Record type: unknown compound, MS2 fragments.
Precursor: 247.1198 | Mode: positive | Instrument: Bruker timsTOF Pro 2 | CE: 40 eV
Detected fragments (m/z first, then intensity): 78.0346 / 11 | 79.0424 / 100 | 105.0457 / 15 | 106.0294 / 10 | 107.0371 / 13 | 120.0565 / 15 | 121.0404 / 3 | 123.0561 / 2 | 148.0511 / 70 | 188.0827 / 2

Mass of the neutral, [M+H]+ basis: 247.1198 - 1.0073 = 246.1125 Da
How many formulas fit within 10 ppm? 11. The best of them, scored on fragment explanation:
C9H15FN4O3 -1.2 ppm, 71%
C10H19N2O3P -3.3 ppm, 94%
C12H14N4O2 +3.4 ppm, 100%
C11H19ClN2O2 -4.0 ppm, 89%
C7H15ClN8 +6.9 ppm, 94%
Final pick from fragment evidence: C12H14N4O2, at +3.4 ppm, RDBE 8.
Reading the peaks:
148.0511 C7H6N3O+, loss of C5H9NO
120.0565 C6H6N3+, loss of C6H9NO2
79.0424 C5H5N+, loss of C7H10N3O2
78.0346 C5H4N+, loss of C7H11N3O2
Which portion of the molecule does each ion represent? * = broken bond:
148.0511 *c1noc(-c2ccncc2)n1
79.0424 *c1ccncc1
78.0346 *c1ccncc1
Here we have N-{2-[5-(pyridin-4-yl)-1,2,4-oxadiazol-3-yl]propan-2-yl}acetamide, C12H14N4O2, whose SMILES is CC(=O)NC(C)(C)c1noc(-c2ccncc2)n1.
